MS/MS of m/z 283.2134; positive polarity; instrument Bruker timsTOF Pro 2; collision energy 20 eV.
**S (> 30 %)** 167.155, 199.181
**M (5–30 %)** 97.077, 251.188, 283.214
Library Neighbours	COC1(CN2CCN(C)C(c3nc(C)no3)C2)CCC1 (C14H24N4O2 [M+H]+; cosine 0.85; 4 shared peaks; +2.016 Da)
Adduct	[M+H]+
Candidate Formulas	C14H26N4O2 (+1.9 ppm), C11H27FN4O3 (-2.1 ppm), C9H27ClN8 (+5.0 ppm)
Formula	C14H26N4O2
Fragments	251.188 C13H23N4O+; 199.181 C11H23N2O+; 167.155 C10H19N2+; 97.077 C5H9N2+
Groups	methoxy, tertiary amine, piperazine
Smiles	CCC(C)(CN1CCN(C)C(c2nc(C)no2)C1)OC
